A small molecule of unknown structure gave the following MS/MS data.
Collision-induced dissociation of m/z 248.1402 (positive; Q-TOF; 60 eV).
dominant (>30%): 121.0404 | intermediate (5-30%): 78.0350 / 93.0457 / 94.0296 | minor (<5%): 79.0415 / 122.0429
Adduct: [M+H]+
Formula: C13H17N3O2
Smiles: O=C(Nc1cccnc1)N1CCOCC2(CC2)C1
Name: N-(pyridin-3-yl)-5-oxa-8-azaspiro[2.6]nonane-8-carboxamide
